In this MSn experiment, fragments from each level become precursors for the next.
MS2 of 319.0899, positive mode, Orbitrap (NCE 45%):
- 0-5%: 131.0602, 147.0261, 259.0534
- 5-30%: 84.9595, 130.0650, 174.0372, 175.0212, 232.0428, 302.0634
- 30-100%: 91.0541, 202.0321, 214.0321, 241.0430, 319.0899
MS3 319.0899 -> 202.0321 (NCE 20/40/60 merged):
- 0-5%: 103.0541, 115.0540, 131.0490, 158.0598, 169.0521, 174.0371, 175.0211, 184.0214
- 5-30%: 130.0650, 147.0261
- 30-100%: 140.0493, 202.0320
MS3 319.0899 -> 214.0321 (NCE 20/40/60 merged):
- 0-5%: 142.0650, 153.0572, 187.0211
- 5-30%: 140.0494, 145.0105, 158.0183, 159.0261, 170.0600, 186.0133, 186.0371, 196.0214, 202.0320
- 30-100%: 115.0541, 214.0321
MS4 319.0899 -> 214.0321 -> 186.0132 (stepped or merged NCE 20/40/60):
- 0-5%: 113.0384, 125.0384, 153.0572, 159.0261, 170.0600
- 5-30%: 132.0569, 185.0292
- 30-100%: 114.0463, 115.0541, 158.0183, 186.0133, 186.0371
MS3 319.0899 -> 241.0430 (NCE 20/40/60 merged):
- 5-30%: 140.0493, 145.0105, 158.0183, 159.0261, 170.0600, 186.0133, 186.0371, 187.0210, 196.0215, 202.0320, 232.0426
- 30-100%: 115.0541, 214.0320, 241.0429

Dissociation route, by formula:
C19H15N2OS+ -(C6H6)-> C13H9N2OS+
Precursor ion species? [M+H]+. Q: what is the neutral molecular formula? C19H14N2OS. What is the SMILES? c1cccc(-c2csc3nc(Cc4ccccc4)[nH]c(=O)c23)c1. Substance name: 2-benzyl-5-phenylthieno[2,3-d]pyrimidin-4(3H)-one.
